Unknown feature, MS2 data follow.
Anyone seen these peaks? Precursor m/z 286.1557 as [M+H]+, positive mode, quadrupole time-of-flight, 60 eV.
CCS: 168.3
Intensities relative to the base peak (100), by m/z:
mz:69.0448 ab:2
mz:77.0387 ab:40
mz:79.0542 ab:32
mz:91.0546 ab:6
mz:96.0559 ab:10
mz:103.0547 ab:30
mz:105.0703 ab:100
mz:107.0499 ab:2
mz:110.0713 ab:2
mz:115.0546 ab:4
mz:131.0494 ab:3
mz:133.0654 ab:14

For [M+H]+ the neutral molecule weighs 286.1557 - 1.0073 = 285.1484.
Mass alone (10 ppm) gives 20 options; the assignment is C16H19N3O2, error +2.4 ppm, RDBE 9.
Here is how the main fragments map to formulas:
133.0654 C9H9O+, loss of C7H11N3O
105.0703 C8H9+, loss of C8H11N3O2
103.0547 C8H7+, loss of C8H13N3O2
79.0542 C6H7+, loss of C10H13N3O2
77.0387 C6H5+, loss of C10H15N3O2; phenyl
The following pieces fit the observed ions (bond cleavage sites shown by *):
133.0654 *C1CCOc2ccccc21
79.0542 *c1ccccc1*
77.0387 *c1ccccc1*
Solution: 2-(3,4-dihydro-2H-1-benzopyran-4-yl)-N-(1-ethyl-1H-pyrazol-4-yl)acetamide (C16H19N3O2), SMILES CCn1cc(NC(=O)CC2CCOc3ccccc32)cn1.
